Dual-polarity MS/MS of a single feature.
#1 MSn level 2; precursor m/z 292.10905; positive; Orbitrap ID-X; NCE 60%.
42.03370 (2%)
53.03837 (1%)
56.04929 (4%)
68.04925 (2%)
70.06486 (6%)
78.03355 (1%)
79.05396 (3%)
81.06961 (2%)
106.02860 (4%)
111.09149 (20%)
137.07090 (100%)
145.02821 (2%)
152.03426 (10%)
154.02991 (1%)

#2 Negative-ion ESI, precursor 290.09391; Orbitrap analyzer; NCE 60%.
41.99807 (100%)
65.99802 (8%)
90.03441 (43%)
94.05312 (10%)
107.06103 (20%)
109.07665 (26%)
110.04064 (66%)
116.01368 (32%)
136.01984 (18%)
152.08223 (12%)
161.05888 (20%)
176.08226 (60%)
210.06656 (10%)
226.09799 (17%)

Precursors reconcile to 291.1018 from 292.10905 as [M+H]+, 291.1012 from 290.09391 as [M-H]-.
{"formula": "C14H14FN3O3", "fragments": "from the [M-H]- precursor, 116.01368 C7H2NO-, 110.04064 C6H5FN-, 109.07665 C6H9N2-, 90.03441 C6H4N-, 41.99807 CNO-", "smiles": "C(=O)(O)c1cc(NC(=O)c2c(C)nn(C)c2C)ccc1F"}
